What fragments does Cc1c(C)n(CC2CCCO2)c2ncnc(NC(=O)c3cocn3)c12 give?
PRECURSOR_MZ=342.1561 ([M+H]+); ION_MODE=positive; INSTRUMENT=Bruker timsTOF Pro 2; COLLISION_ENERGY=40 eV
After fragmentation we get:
m/z;Intensität;Zuordnung
96.008;27.5;C4H2NO2+
97.065;15.9;
146.072;19.4;C8H8N3+
160.087;5.3;C9H10N3+
162.091;13.5;
163.098;8.6;C8H11N4+
164.083;14.8;
174.103;11.8;C10H12N3+
175.100;8.2;C9H11N4+
189.078;48.0;C9H9N4O+
229.146;5.8;C13H17N4+
230.104;35.5;C11H12N5O+
230.130;21.0;C13H16N3O+
240.089;5.8;C12H10N5O+
247.156;23.9;C13H19N4O+
248.143;16.4;
258.099;41.1;C12H12N5O2+
273.135;100.0;C14H17N4O2+
314.162;24.3;C16H20N5O2+
342.157;70.1;C17H20N5O3+
Collision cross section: 178.8
